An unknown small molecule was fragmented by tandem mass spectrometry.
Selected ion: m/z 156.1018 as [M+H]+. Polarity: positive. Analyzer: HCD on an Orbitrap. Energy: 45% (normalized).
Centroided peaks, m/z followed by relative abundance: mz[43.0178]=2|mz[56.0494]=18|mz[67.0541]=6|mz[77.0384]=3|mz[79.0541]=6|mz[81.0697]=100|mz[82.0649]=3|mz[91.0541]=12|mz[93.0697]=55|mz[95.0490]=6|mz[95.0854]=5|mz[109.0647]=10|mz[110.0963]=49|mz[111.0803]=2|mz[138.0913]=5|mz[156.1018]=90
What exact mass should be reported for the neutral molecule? 155.0946. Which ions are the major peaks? 110.0963 C7H12N+, 93.0697 C7H9+, 91.0541 C7H7+, 81.0697 C6H9+, 56.0494 C3H6N+. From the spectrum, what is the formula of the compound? C8H13NO2. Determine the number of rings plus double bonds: 3. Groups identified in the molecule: carboxylic acid, secondary amine, piperidine. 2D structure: O=C(O)C12CCC(CC1)NC2.
